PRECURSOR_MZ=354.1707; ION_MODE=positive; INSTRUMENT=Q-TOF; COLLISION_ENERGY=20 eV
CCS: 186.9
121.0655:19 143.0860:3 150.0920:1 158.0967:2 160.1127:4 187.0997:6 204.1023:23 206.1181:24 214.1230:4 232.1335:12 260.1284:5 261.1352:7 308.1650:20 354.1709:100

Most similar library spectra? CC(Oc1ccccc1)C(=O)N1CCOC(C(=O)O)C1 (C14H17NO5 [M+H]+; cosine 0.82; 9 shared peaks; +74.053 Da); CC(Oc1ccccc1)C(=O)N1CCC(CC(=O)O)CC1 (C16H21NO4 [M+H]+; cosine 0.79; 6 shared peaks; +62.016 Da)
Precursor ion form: [M+H]+
Neutral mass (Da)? 353.1627
Deduce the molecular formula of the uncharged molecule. C21H23NO4
Ion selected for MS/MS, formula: C21H24NO4+
Identify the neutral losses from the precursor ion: CH2O2 (formic acid (or H2O + CO)) to 308.1650
Annotated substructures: carboxylic acid, amide, benzene ring, piperidine
Suggested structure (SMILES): CC(Oc1ccccc1)C(=O)N1CCC(C(=O)O)(c2ccccc2)CC1
What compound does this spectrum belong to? 1-(2-phenoxypropanoyl)-4-phenylpiperidine-4-carboxylic acid
